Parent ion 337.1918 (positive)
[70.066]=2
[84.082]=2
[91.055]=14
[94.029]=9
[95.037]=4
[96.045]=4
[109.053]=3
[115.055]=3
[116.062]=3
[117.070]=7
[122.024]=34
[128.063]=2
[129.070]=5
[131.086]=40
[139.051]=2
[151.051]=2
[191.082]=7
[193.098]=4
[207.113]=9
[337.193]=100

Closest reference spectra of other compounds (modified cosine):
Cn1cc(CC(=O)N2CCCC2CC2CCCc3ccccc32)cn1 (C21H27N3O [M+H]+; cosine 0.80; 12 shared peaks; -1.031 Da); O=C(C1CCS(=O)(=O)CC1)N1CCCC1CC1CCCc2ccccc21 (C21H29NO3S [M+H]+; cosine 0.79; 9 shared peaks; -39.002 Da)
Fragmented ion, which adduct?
[M+H]+
Neutral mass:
336.1838
Formula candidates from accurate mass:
C16H27F3N2S (-0.5 ppm), C21H24N2O2 (+2.2 ppm), C16H24F4N2O (+6.1 ppm); 32 CHNOPSFCl formulas within 10 ppm
Provide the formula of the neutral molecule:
C21H24N2O2
Any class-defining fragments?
91.055 = benzyl/tropylium
SMILES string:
O=C(c1cc[nH]c(=O)c1)N1CCCC1CC1CCCc2ccccc21
Which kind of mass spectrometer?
Bruker timsTOF Pro 2
Collision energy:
20/40/60 eV combined
CCS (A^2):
178.7
